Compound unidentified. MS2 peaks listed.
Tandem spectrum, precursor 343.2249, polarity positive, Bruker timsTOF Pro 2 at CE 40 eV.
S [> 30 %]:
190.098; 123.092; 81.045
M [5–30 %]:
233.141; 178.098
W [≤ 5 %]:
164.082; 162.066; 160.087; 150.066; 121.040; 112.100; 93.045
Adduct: [M+H]+
Formula: C18H26N6O
Smiles: Cc1cnc(C(=O)N2CCCN(Cc3nccn3C(C)C)CC2)cn1
